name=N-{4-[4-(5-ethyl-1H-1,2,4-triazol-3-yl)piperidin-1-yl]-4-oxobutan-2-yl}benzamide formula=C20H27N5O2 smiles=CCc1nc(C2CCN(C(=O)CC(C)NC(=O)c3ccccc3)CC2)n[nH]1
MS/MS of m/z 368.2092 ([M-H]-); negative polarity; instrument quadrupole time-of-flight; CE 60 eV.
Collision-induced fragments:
[120.0442, 2],[122.0720, 8]
[135.0798, 13],[148.0876, 4]
[150.1034, 12],[162.1035, 7]
[164.1064, 17],[177.1147, 15]
[179.1303, 100]
